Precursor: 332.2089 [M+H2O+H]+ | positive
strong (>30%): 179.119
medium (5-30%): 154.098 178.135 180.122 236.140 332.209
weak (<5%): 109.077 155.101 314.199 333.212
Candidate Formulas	C9H25ClFN9 (+1.6 ppm), C17H23N5O (+2.5 ppm), C12H29FN3O3P (-6.4 ppm); 16 CHNOPSFCl formulas within 10 ppm
Formula	C17H23N5O
Precursor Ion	C17H26N5O2+
Smiles	c1[nH]cc(C(=O)N(C)C2CCN(C3CC3)C2)c1-c1cnn(C)c1
Instrument	Bruker timsTOF Pro 2
Collision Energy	20 eV
Ccs	175.4
